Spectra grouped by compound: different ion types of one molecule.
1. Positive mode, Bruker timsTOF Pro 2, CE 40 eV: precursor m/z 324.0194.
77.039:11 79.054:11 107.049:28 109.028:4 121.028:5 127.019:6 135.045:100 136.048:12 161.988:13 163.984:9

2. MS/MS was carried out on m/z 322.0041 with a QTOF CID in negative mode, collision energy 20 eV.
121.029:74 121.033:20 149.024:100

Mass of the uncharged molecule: 323.0121 from 324.0194 as [M+H]+; 323.0114 from 322.0041 as [M-H]-.
Q: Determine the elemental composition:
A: C15H11Cl2NO3
Q: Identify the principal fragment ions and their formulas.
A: from the [M-H]- precursor, 149.024 C8H5O3-; 121.029 C7H5O2-
Q: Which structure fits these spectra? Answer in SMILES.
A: O=C(Nc1cccc(Cl)c1Cl)C1COc2ccccc2O1
